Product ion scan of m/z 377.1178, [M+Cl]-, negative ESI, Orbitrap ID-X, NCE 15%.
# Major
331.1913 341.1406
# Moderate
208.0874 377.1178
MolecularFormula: C21H18N4O
Structure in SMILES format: O=C(NCc1ccccc1)Nc1c(-c2ccccc2)nc2ccccn12
Identify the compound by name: 1-BENZYL-3-{2-PHENYLIMIDAZO[1,2-A]PYRIDIN-3-YL}UREA
